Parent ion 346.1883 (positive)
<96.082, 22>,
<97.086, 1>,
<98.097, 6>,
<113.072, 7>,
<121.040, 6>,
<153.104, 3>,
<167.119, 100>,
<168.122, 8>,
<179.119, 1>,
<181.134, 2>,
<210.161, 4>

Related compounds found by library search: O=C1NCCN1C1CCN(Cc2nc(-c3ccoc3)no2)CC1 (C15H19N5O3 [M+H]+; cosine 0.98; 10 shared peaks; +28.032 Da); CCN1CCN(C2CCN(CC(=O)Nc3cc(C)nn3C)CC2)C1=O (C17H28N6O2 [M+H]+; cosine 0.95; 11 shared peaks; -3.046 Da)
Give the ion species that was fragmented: [M+H]+
Possible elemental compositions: C17H23N5O3 (+2.7 ppm), C15H20FN9 (-4.5 ppm), C11H24N9O2P (+5.7 ppm), C14H27N5O3S (-7.1 ppm), C17H26ClF2N3 (+7.8 ppm); 37 CHNOPSFCl formulas within 10 ppm
Which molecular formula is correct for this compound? C17H23N5O3
Which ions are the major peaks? 210.161 C11H20N3O+, 167.119 C9H15N2O+, 121.040 C6H5N2O+, 113.072 C5H9N2O+, 98.097 C6H12N+, 96.082 C6H10N+
Inferred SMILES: CCN1CCN(C2CCN(Cc3nc(-c4ccoc4)no3)CC2)C1=O
Exam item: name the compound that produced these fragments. 1-ethyl-3-(1-{[3-(furan-3-yl)-1,2,4-oxadiazol-5-yl]methyl}piperidin-4-yl)imidazolidin-2-one
Instrument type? Bruker timsTOF Pro 2
Which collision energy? 40 eV
Collision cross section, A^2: 184.1
